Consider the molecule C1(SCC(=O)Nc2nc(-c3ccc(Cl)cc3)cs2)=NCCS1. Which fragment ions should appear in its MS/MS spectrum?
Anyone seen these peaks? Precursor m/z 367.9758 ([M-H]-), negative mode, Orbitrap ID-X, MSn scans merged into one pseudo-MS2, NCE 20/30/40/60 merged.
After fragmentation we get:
over 30% | 233.990
5 to 30% | 57.975 66.010 307.972 367.975
up to 5% | 71.991 208.994 293.993
